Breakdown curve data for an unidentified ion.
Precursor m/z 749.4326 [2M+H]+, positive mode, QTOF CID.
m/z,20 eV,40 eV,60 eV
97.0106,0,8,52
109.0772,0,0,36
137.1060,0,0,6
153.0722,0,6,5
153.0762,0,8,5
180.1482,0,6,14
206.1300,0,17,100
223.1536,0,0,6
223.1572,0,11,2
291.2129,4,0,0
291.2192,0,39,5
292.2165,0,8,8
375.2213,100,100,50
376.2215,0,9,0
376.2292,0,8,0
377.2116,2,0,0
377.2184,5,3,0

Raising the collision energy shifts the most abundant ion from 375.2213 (C20H31N4OS+) to 206.1300 (C11H16N3O+).
Question: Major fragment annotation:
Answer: 375.2213 C20H31N4OS+, 291.2192 C16H27N4O+, 206.1300 C11H16N3O+, 180.1482 C10H18N3+, 109.0772 C6H9N2+, 97.0106 C5H5S+
Question: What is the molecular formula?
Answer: C20H30N4OS
Question: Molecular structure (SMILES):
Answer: CC(C)CC(NC(=O)N1Cc2cnn(C)c2CC(C)(C)C1)c1cccs1
